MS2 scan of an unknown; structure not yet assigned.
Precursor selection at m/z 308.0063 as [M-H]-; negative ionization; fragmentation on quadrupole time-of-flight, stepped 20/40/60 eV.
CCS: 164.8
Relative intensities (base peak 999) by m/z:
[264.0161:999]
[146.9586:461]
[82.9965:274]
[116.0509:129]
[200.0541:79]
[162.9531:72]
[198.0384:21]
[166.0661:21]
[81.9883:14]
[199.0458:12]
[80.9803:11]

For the [M-H]- case the neutral comes to 308.0063 + 1.0073 = 309.0136 Da.
70 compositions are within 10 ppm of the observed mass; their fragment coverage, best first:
C12H9FN3O2PS -0.4 ppm, 100%
C10H12FNO5S2 -1.7 ppm, 100%
C13H11NO4S2 +2.0 ppm, 100%
Coverage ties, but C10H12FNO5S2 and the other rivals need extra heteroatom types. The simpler C13H11NO4S2 is right (+2.0 ppm; RDBE 9).
Main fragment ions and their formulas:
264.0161 C12H10NO2S2-, loss of carbon dioxide (CO2)
146.9586 C4H3O2S2-, loss of C9H7NO2
116.0509 C8H6N-, loss of C5H4O4S2
82.9965 C4H3S-, loss of C9H7NO4S
Portions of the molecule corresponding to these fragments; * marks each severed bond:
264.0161 *c1cccc2c1N(S(=O)(=O)c1ccsc1)CC2
146.9586 *S(=O)(=O)c1ccsc1
116.0509 *c1cccc2c1N(*)CC2
82.9965 *c1ccsc1
Verdict: O=C(O)c1cccc2c1N(S(=O)(=O)c1ccsc1)CC2 (formula C13H11NO4S2).
